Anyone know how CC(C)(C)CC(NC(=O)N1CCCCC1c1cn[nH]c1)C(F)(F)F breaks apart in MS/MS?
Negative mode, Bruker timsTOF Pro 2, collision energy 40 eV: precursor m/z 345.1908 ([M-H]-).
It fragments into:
Mass | 176.083 | 150.104 | 148.094 | 96.082 | 174.073 | 106.054 | 119.061 | 80.051 | 92.032 | 133.077
rel_int | 999 | 228 | 127 | 92 | 48 | 42 | 36 | 31 | 28 | 22
Collision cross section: 176.9
